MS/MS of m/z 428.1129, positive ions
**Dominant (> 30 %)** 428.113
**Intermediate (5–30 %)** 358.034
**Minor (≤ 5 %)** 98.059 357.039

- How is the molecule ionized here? [M+H]+
- Neutral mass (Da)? 427.1058
- Deduce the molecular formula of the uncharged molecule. C18H25N3O3S3
- Which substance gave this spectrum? 4-[4-METHYL-5-(PYRROLIDINE-1-CARBONYL)-1,3-THIAZOL-2-YL]-N-(2-METHYLBUTAN-2-YL)THIOPHENE-2-SULFONAMIDE
- Elucidated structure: CCC(C)(C)NS(=O)(=O)c1cc(-c2nc(C)c(C(=O)N3CCCC3)s2)cs1
- Instrument: Orbitrap ID-X
- Energy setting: 20% (normalized)
